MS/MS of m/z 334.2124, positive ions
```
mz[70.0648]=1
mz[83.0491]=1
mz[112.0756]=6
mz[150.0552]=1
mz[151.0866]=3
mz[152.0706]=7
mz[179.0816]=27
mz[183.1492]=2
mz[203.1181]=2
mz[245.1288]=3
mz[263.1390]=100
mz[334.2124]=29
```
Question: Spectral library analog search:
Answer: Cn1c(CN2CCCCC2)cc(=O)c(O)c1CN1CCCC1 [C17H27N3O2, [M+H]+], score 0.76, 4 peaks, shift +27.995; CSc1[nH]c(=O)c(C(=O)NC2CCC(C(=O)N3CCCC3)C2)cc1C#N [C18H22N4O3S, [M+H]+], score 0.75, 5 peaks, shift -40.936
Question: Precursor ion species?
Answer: [M+H]+
Question: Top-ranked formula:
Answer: C18H27N3O3
Question: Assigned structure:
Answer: COC(=O)C(c1cccnc1)N1CCC(CO)(NCC2CC2)CC1
Question: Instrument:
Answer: Orbitrap ID-X
Question: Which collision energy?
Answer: NCE 20%
